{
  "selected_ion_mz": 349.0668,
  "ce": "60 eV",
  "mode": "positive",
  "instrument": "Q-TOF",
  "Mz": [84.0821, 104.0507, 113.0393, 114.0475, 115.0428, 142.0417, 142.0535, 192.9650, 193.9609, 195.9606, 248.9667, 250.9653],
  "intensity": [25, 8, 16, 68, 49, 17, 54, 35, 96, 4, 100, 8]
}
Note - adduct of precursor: [M+H]+
Calculate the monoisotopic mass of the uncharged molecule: 348.0586
What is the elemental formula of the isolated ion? C15H18BrN4O+
Assign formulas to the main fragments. 248.9667 C10H6BrN2O+; 142.0535 C9H6N2+; 84.0821 C5H10N+
Write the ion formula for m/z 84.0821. C5H10N+
Which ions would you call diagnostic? 84.0821 = tetrahydropyridinium (piperidine type)
Neutral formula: C15H17BrN4O
Best-matching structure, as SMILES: NC1CCCN(C(=O)c2[nH]nc(-c3ccccc3)c2Br)C1
